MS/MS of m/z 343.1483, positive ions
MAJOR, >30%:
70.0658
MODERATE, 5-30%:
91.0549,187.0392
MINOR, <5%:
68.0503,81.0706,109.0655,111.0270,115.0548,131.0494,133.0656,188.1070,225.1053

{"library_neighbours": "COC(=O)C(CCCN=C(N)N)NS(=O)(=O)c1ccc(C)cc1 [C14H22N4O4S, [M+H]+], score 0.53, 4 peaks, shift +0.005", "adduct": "[M+H]+", "neutral_mass": "342.1402", "formula": "C19H22N2O2S", "precursor_ion": "C19H23N2O2S+", "fragments": "91.0549 C7H7+; 70.0658 C4H8N+", "diagnostic_ions": "91.0549 = benzyl/tropylium, 70.0658 = pyrrolinium (proline/pyrrolidine immonium)", "smiles": "O=C(NCCc1cccs1)C1CCCN1C(=O)Cc1ccccc1", "instrument": "Bruker timsTOF Pro 2", "collision_energy": "40 eV", "ccs": "180.0"}
